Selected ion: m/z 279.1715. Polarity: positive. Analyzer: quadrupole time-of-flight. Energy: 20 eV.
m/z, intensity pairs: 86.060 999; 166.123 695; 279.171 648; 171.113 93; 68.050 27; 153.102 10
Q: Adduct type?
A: [M+H]+
Q: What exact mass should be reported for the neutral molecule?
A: 278.1630
Q: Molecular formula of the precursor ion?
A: C15H23N2O3+
Q: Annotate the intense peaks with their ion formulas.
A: 171.113 C8H15N2O2+, 166.123 C10H16NO+, 86.060 C4H8NO+
Q: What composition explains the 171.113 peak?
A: C8H15N2O2+
Q: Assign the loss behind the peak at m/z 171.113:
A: C7H8O
Q: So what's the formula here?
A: C15H22N2O3
Q: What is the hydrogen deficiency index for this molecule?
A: 6
Q: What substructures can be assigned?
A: amide, alcohol, secondary amine, benzene ring, pyrrolidine
Q: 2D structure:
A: Cc1ccc(OC(C)CNC(=O)C2CC(O)CN2)cc1
Q: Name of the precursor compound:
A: 4-hydroxy-N-[2-(4-methylphenoxy)propyl]pyrrolidine-2-carboxamide
